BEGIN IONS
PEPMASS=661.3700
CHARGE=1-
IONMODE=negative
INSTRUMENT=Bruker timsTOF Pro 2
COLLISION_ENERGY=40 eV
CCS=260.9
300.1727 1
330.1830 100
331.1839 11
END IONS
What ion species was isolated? [2M-H]-
Neutral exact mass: 331.1896
What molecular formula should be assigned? C18H25N3O3
MS2 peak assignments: 330.1830 C18H24N3O3-
Candidate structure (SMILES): C1(OC)CC(NC(=O)c2ccc3[nH]c(CO)nc3c2)C1(CC)CC
